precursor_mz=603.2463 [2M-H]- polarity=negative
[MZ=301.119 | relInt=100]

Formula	C16H18N2O4
Fragments	301.119 C16H17N2O4-
Instrument	Bruker timsTOF Pro 2
Collision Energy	20 eV
Ccs	244.5
